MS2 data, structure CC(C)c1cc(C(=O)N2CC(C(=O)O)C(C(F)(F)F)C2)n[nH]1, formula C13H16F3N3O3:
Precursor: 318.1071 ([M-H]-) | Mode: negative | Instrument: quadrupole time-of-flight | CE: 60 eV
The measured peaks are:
198.0658 115
170.0349 309
164.0831 53 C8H10N3O-
159.0921 67
145.0404 254 C8H5N2O-
142.0423 47
134.0725 999 C7H8N3-
119.0492 579
118.0415 639 C6H4N3-
117.0465 84
109.0765 542 C6H9N2-
93.0451 112 C5H5N2-
Collision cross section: 169.2
